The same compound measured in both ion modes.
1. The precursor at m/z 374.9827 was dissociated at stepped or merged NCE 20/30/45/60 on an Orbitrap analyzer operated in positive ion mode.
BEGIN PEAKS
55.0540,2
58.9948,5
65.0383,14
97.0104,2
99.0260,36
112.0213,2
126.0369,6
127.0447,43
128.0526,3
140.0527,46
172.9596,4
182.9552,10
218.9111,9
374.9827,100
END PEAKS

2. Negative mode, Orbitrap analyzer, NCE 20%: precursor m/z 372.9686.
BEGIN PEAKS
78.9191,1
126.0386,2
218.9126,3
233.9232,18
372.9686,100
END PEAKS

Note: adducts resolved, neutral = 373.9754 from 374.9827 as [M+H]+; 373.9759 from 372.9686 as [M-H]-.
Elemental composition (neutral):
C13H15BrN2O2S2
Fragment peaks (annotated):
from the [M+H]+ precursor, 218.9111 C6H4BrO2S+; 140.0527 C7H10NS+; 127.0447 C6H9NS+; 126.0369 C6H8NS+; 99.0260 C5H7S+
2D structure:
Cc1nc(C)c(CCNS(=O)(=O)c2ccc(Br)cc2)s1
